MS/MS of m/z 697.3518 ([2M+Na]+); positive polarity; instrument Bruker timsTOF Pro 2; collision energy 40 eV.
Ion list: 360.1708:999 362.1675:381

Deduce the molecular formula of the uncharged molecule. C19H28ClNO2. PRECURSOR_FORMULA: C38H56Cl2N2NaO4+.
